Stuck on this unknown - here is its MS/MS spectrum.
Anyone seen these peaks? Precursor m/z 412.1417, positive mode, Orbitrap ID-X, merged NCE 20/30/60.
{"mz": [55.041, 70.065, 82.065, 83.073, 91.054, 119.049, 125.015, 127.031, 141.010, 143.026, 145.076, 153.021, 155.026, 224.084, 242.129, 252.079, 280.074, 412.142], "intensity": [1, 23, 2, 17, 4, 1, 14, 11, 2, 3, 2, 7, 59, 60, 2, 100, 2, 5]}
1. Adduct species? [M+H]+
2. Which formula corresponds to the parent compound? C22H22ClN3O3
3. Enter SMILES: Cc1cccc(-c2noc(C3CCCN3C(=O)COc3ccc(Cl)cc3C)n2)c1
4. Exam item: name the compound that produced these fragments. 2-(4-CHLORO-2-METHYLPHENOXY)-1-{2-[3-(3-METHYLPHENYL)-1,2,4-OXADIAZOL-5-YL]PYRROLIDIN-1-YL}ETHAN-1-ONE
